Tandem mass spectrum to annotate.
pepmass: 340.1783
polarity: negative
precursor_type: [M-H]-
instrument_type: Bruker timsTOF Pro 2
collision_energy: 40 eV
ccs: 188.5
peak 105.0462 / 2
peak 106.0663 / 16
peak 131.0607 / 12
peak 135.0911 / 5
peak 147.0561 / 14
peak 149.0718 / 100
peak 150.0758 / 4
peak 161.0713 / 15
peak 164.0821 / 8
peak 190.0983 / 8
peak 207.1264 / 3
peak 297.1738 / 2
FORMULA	C18H23N5O2
SMILES	Cc1c(C2CN(C(=O)c3[nH]ccc3C3CC3)CC2C(N)=O)cnn1C
